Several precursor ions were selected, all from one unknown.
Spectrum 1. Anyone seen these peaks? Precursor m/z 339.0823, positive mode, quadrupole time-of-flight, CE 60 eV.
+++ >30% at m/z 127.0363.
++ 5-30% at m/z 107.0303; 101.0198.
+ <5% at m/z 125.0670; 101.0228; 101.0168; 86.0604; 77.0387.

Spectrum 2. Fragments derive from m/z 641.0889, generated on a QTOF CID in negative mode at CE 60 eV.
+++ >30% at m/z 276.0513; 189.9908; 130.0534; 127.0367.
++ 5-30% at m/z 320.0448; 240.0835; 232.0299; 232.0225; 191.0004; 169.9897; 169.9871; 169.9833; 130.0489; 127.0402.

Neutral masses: 321.0485 from 339.0823 as [M+NH4]+, 321.0481 from 641.0889 as [2M-H]-.
What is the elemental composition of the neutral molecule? C12H13F2NO5S
Fragment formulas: from the [2M-H]- precursor, 127.0367 C7H5F2-
Inferred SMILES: O=C(O)C1COCCN1S(=O)(=O)Cc1cccc(F)c1F
So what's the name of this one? 4-[(2,3-difluorophenyl)methanesulfonyl]morpholine-3-carboxylic acid
